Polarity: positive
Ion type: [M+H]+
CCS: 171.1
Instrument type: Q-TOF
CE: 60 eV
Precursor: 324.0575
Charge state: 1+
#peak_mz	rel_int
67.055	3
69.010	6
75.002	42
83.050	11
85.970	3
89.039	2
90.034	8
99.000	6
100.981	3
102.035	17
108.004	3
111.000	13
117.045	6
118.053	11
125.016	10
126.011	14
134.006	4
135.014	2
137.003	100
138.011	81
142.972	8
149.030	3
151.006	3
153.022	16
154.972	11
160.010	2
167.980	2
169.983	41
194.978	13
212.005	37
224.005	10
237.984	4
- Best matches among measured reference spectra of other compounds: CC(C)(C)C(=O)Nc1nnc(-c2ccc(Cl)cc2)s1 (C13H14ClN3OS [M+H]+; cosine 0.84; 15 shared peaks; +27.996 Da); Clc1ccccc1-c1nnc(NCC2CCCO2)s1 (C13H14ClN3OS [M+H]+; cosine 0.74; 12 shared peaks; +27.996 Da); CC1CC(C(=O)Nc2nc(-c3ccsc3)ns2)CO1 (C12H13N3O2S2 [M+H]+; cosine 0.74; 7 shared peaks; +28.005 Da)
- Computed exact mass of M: 323.0495
- Based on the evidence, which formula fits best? C14H14ClN3O2S
- Please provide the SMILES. CC1CC(C(=O)Nc2nnc(-c3ccccc3Cl)s2)CO1
